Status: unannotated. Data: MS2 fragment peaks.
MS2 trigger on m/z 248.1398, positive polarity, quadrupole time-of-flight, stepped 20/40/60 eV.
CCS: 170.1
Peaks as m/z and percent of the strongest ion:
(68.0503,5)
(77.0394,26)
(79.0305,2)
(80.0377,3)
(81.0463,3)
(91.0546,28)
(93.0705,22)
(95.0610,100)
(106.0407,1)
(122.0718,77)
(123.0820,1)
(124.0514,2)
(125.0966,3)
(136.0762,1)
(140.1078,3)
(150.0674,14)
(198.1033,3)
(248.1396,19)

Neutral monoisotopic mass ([M+H]+): 248.1398 - 1.0073 = 247.1325 Da
The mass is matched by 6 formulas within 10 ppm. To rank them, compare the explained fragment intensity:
C13H17N3O2 +1.8 ppm, 99%
C11H22NO3P -4.9 ppm, 81%
C8H18ClN7 +5.3 ppm, 54%
C10H18FN3O3 -2.8 ppm, 53%
C12H22ClNO2 -5.6 ppm, 36%
The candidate C13H17N3O2 wins on explained fragment intensity; error +1.8 ppm, RDBE 7.
Main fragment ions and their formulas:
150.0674 C7H8N3O+, loss of C6H10O
122.0718 C6H8N3+, loss of C7H10O2
93.0705 C7H9+, loss of C6H9N3O2
91.0546 C7H7+, loss of C6H11N3O2
77.0394 C6H5+, loss of C7H13N3O2
All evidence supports C13H17N3O2 with the connectivity COC1CC(NC(=O)c2ccncn2)C12CCC2.
